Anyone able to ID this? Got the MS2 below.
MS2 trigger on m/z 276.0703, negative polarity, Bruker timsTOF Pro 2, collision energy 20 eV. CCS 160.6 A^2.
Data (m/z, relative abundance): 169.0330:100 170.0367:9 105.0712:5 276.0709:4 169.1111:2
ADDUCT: [M-H]-
PRECURSOR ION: C14H14NO3S-
FORMULA: C14H15NO3S
SMILES: c1c(C)ccc(S(=O)(=O)Nc2ccccc2O)c1C
